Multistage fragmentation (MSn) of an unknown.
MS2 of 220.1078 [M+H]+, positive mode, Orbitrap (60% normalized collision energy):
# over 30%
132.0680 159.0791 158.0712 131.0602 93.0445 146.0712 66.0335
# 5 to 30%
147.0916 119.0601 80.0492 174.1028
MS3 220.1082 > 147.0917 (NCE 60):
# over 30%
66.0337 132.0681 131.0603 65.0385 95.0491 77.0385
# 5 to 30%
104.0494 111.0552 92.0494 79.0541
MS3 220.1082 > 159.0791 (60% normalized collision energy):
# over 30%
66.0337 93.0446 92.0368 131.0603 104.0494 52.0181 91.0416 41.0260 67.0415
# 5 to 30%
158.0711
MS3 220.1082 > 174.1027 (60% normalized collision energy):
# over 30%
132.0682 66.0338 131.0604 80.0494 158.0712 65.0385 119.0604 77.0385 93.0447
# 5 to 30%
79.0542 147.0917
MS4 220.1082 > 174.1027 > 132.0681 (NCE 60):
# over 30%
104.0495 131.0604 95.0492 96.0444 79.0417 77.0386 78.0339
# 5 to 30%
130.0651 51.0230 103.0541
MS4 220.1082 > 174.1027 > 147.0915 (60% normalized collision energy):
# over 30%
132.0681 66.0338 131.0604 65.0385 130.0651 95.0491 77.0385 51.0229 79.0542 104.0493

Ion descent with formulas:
C11H14N3O2+ -(C2H5O2)-> C9H9N3+
C11H14N3O2+ -(CH2O2)-> C10H12N3+ -(C2H4N)-> C8H8N2+
C11H14N3O2+ -(CH2O2)-> C10H12N3+ -(CHN)-> C9H11N2+
FORMULA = C11H13N3O2
SMILES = Cc1cc(C(=O)O)nc2c(C(C)C)cnn12
